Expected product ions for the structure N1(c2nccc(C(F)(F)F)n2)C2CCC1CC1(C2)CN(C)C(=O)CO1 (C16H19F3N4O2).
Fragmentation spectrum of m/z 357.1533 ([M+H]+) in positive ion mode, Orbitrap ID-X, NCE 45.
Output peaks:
Mass                  relative abundance    Ion
105.070               100                   C8H9+
123.026               55
126.055               56                    C6H8NO2+
164.043               40                    C5H5F3N3+
176.043               35                    C6H5F3N3+
226.059               52                    C10H7F3N3+
268.106               75                    C13H13F3N3+
284.101               35                    C13H13F3N3O+
